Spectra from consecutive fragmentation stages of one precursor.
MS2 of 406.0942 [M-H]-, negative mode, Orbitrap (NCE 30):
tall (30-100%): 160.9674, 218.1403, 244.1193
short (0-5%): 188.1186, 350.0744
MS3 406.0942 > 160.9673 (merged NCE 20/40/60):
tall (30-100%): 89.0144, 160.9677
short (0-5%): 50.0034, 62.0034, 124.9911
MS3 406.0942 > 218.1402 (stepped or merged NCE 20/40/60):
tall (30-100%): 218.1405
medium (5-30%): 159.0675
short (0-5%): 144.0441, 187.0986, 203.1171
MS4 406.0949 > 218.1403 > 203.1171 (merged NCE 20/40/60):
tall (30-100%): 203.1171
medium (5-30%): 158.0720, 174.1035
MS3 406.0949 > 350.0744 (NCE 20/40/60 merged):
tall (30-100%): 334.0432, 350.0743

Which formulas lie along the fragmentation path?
C17H18Cl2N7O- -(C12H15N5O)-> C5H3Cl2N2-
C17H18Cl2N7O- -(C6H2Cl2N2O)-> C11H16N5- -(CH3)-> C10H13N5-
- What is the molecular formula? C17H19Cl2N7O
- Write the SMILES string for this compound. Cc1nn(C)c2nc(NNC(=O)Nc3cc(Cl)nc(Cl)c3)cc(C(C)C)c12
